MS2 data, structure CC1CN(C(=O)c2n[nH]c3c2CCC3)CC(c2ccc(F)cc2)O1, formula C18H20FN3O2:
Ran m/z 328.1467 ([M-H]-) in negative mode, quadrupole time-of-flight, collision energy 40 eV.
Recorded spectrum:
227.098  2; 190.099  7; 186.104  11; 151.051  23; 137.041  23; 134.047  2; 130.065  5; 123.026  2; 107.062  100; 105.046  9; 95.029  2
